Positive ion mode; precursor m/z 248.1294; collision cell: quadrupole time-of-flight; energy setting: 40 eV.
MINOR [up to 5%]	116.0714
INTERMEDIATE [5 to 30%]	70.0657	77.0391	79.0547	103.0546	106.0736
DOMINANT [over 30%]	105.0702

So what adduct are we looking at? [M+H]+
Neutral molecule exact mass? 247.1208
The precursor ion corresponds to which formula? C14H18NO3+
For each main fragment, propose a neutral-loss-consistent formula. 105.0702 C8H9+; 79.0547 C6H7+; 70.0657 C4H8N+
What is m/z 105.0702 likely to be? C8H9+
Assign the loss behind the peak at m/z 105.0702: C6H9NO3
Which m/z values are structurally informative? 77.0391 = phenyl
Write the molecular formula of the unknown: C14H17NO3
How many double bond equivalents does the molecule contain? 7
What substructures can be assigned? carboxylic acid, amide, benzene ring
Chemical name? 1-[2-(4-methylphenyl)acetamido]cyclobutane-1-carboxylic acid
Best-matching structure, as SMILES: Cc1ccc(CC(=O)NC2(C(=O)O)CCC2)cc1
